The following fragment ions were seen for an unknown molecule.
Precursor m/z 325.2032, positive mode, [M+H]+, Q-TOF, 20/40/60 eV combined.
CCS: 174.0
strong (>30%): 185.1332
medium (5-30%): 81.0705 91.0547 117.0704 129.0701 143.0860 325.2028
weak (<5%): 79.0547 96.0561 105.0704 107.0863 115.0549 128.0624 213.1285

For [M+H]+ the neutral molecule weighs 325.2032 - 1.0073 = 324.1959.
Accurate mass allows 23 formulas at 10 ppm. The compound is C19H24N4O (+2.8 ppm, 10 rings plus double bonds).
Product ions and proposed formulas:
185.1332 C14H17+, loss of C5H8N4O
129.0701 C10H9+, loss of C9H16N4O
128.0624 C10H8+, loss of C9H17N4O
117.0704 C9H9+, loss of C10H16N4O
115.0549 C9H7+, loss of C10H18N4O
105.0704 C8H9+, loss of C11H16N4O
91.0547 C7H7+, loss of C12H18N4O; benzyl/tropylium
81.0705 C6H9+, loss of C13H16N4O
79.0547 C6H7+, loss of C13H18N4O
Formula C19H24N4O - structure CC(NC(=O)C1(Cc2ccccc2)CC2CCC1C2)c1nc[nH]n1.
